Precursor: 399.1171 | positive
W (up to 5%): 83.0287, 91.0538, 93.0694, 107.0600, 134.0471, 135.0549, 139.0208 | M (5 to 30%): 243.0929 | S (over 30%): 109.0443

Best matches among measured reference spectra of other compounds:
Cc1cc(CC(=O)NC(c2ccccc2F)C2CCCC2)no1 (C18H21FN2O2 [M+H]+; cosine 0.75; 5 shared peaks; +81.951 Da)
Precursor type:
[M+H]+
Based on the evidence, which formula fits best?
C21H19FN2O3S
Identify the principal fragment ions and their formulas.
243.0929 C14H12FN2O+; 139.0208 C7H7OS+; 109.0443 C7H6F+
Best-matching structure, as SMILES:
c1cc(OCc2ccccc2F)ccc1C=NNS(=O)(=O)c1ccc(C)cc1
Instrument:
Orbitrap ID-X
Collision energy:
NCE 60
